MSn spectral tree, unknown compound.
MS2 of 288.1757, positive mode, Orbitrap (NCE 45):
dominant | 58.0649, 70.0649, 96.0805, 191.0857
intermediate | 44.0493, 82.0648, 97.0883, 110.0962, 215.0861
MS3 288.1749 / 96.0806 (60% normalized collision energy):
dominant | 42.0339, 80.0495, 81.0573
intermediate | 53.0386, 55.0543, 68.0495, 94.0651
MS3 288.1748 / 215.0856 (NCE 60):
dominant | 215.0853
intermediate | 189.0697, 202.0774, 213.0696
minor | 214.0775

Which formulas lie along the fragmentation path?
C21H22N+, minus C15H12 gives C6H10N+
C21H22N+, minus C4H11N gives C17H11+
1. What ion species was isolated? [M+H]+
2. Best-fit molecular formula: C21H21N
3. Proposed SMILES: CN1CCC(=C2c3ccccc3C=Cc3ccccc32)CC1
4. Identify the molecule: Cyproheptadine
